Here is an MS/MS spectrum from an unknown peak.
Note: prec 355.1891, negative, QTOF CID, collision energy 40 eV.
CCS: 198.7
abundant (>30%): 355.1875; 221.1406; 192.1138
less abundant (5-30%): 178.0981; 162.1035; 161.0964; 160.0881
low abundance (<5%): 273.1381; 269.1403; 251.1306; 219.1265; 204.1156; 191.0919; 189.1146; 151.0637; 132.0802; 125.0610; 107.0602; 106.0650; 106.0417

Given [M-H]-, one obtains M = 355.1891 + 1.0073 = 356.1964 Da.
Formula: C18H24N6O2, +0.8 ppm, RDBE 10 (one of 49 candidates at 10 ppm).
Peak-by-peak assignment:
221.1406 C11H17N4O-, loss of C7H6N2O
192.1138 C10H14N3O-, loss of C8H9N3O
189.1146 C10H13N4-, loss of C8H10N2O2
178.0981 C9H12N3O-, loss of C9H11N3O
162.1035 C9H12N3-, loss of C9H11N3O2
160.0881 C9H10N3-, loss of C9H13N3O2
107.0602 C6H7N2-, loss of C12H16N4O2
Which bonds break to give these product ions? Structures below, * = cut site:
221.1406 *N1CC(c2nc(COC)n[nH]2)C(C2CC2)C1
189.1146 *Cc1n[nH]c(C2CN(*)CC2C2CC2)n1
107.0602 *c1cncnc1CC
We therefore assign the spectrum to CCc1ncncc1C(=O)N1CC(c2nc(COC)n[nH]2)C(C2CC2)C1, a compound of formula C18H24N6O2.
Stereochemistry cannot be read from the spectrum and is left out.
